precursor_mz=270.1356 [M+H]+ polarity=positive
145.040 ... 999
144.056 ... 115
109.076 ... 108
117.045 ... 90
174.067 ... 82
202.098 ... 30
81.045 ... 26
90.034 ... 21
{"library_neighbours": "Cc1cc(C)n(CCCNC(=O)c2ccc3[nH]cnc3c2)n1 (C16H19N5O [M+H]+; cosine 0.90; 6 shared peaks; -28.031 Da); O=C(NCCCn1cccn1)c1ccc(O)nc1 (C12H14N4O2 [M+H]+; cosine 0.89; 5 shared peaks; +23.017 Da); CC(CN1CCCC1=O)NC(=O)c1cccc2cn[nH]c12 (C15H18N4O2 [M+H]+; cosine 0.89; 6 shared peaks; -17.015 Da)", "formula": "C14H15N5O", "fragments": "145.040 C8H5N2O+, 144.056 C8H6N3+, 109.076 C6H9N2+", "groups": "amide; pyridine; imidazole; pyrazole", "smiles": "O=C(NCCCn1cccn1)c1cn2ccccc2n1", "instrument": "Bruker timsTOF Pro 2", "collision_energy": "40 eV", "ccs": "161.2"}
